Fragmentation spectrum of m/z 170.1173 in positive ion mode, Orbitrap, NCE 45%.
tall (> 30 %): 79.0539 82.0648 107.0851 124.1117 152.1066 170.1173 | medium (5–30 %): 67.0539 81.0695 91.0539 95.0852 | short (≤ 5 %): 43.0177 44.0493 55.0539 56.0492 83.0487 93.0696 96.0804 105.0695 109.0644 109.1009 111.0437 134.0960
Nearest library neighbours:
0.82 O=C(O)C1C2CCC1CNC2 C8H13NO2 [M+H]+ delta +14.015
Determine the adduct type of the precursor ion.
[M+H]+
Which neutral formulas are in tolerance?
C9H15NO2 (-1.5 ppm)
So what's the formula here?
C9H15NO2
Top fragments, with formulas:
152.1066 C9H14NO+; 124.1117 C8H14N+; 82.0648 C5H8N+
Substructure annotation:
carboxylic acid, secondary amine, pyrrolidine
Elucidated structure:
O=C(O)C1CCC2CCNC2C1
